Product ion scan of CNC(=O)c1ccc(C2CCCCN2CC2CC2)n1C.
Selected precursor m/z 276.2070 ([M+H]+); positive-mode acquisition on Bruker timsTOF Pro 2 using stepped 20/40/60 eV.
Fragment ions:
94.065:28[C6H8N+] 107.073:14[C7H9N+] 120.081:16[C8H10N+] 148.112:100[C10H14N+] 191.118:14[C11H15N2O+] 205.134:28[C12H17N2O+] 245.165:77[C15H21N2O+] 276.208:33[C16H26N3O+]
Ion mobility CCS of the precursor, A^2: 165.2
